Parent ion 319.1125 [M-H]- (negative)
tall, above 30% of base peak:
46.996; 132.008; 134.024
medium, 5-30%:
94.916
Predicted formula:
C16H20N2O3S
Determine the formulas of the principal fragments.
132.008 C7H2NO2-, 46.996 CH3S-
Putative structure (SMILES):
CSC1CC2CCC(C1)N2C(=O)Nc1ccc2c(c1)OCO2
Instrument:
Orbitrap ID-X
CE:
NCE 60
